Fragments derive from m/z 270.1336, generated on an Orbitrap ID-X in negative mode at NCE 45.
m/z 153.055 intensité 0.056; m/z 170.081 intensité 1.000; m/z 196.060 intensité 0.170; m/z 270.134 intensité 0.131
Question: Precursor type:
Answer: [M-H]-
Question: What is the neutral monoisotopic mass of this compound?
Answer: 271.1420
Question: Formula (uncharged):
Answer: C13H21NO5
Question: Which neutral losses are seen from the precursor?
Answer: C5H8O2 (a Boc group, as isobutene + CO2) to 170.081
Question: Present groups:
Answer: carboxylic acid; alcohol; carbamate; piperidine
Question: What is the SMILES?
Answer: CC(C)(C)OC(=O)N1C2CCC(C(O)C2)C1C(=O)O
